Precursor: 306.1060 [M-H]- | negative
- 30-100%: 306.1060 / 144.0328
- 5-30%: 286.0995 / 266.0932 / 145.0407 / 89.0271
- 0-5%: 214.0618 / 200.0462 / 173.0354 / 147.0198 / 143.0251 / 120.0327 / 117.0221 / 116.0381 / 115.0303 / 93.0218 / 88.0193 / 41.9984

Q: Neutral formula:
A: C15H15F2N3O2
Q: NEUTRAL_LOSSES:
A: FH (hydrogen fluoride) to 286.0995
Q: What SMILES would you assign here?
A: C1(C(F)F)CCN(C(=O)c2ccc3c(=O)[nH]cnc3c2)CC1
Q: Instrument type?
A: Orbitrap ID-X, MSn scans merged into one pseudo-MS2
Q: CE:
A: merged NCE 20/40/60
